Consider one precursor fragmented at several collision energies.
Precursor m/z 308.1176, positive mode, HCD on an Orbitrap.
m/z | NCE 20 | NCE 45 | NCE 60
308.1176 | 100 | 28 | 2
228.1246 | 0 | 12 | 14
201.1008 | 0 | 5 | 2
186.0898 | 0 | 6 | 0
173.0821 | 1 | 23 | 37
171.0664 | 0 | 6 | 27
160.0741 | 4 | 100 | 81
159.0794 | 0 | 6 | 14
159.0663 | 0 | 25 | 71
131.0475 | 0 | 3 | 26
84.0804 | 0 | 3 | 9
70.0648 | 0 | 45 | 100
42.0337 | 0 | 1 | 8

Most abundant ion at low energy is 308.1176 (C13H18N5O2S+); at high energy it is 70.0648 (C4H8N+).
1. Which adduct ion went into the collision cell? [M+H]+
2. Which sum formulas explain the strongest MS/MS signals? 228.1246 C12H14N5+; 173.0821 C9H9N4+; 171.0664 C9H7N4+; 160.0741 C8H8N4+; 159.0663 C8H7N4+; 131.0475 C7H5N3+; 70.0648 C4H8N+
3. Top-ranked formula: C13H17N5O2S
4. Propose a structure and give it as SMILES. CN(C1CCN(c2ncnc3ncccc23)C1)S(C)(=O)=O
